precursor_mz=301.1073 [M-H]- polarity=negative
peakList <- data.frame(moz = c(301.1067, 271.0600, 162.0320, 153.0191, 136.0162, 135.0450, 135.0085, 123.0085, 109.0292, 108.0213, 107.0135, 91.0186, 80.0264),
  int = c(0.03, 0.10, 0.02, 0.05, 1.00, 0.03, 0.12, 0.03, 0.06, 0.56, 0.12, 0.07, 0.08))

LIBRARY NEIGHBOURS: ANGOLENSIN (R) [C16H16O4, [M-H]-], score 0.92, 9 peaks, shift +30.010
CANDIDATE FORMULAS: C10H21ClF2N4S (+0.7 ppm), C17H18O5 (-2.8 ppm), C8H20F2N6S2 (-4.4 ppm); 18 CHNOPSFCl formulas within 5 ppm
FORMULA: C17H18O5
GROUPS: ketone; phenol; methoxy; benzene ring
SMILES: COc1cc(OC)cc(C(C)C(=O)c2ccc(O)cc2O)c1
INSTRUMENT: Orbitrap ID-X
COLLISION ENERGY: NCE 45%
